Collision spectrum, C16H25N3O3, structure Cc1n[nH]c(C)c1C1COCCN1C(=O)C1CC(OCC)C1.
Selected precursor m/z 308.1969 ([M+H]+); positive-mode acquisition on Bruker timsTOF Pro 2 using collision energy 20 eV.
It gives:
mz_array = { 86.060,97.076,98.060,99.044,124.076,127.076,149.108,170.117,177.103,180.114,182.128,191.118,212.129,234.161,262.155,308.197 };
intensity_array = { 54,6,5,6,23,7,96,14,31,12,6,5,14,6,89,100 };
annotation = ["C4H8NO+","C5H9N2+","C5H8NO+","C5H7O2+","C7H10NO+","C7H11O2+","C9H13N2+","C9H16NO2+","C10H13N2O+","C9H14N3O+","C9H16N3O+","C11H15N2O+","C11H18NO3+","C13H20N3O+","C14H20N3O2+","C16H26N3O3+"]
